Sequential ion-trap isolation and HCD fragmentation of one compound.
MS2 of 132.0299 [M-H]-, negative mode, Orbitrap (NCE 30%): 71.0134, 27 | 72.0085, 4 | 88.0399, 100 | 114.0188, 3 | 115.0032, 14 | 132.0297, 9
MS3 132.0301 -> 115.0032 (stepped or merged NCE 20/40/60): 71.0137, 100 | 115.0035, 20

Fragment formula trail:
C4H6NO4- -(H3N)-> C4H3O4-
{"formula": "C4H7NO4", "class": "Organic acids and derivatives > Carboxylic acids and derivatives > Amino acids, peptides, and analogues", "np_class": "Amino acids and Peptides; Small peptides; Aminoacids", "smiles": "NC(CC(=O)O)C(=O)O"}
